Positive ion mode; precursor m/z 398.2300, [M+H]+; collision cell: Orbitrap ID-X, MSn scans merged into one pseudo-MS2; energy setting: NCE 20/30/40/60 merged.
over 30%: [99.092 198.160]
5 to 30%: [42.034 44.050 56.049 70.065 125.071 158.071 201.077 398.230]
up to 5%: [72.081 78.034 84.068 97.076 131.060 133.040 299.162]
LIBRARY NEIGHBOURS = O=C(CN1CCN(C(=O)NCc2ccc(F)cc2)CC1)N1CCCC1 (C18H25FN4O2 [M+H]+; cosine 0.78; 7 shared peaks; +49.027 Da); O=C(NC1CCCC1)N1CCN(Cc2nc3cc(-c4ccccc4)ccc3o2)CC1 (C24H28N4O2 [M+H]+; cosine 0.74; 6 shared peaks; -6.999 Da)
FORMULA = C20H27N7O2
SMILES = O=C(CN1CCN(C(=O)NCc2cccnc2-n2ccnc2)CC1)N1CCCC1
